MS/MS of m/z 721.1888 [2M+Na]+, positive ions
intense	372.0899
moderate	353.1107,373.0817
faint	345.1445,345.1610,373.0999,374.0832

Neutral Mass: 349.0984
Formula: C17H19NO5S
Instrument: Bruker timsTOF Pro 2
Collision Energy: 20 eV
Ccs: 259.7
